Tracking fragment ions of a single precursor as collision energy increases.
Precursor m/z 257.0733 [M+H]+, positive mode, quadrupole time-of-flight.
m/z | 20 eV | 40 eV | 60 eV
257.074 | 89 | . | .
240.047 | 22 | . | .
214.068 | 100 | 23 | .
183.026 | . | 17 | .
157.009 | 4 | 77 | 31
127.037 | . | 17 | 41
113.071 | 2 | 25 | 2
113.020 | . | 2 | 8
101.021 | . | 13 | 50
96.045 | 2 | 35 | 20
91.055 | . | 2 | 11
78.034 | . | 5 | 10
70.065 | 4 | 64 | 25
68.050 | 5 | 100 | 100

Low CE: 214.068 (C10H10F2NO2+) most intense. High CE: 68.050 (C4H6N+) most intense.
- Product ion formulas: 240.047 C11H8F2NO3+; 214.068 C10H10F2NO2+; 183.026 C9H5F2O2+; 157.009 C7H3F2O2+; 127.037 C7H5F2+; 113.071 C5H9N2O+; 101.021 C5H3F2+; 96.045 C5H6NO+
- Formula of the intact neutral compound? C11H10F2N2O3
- Identify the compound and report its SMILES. Fc1ccc(F)c2c1OC1CN(C(N)=O)CC1O2
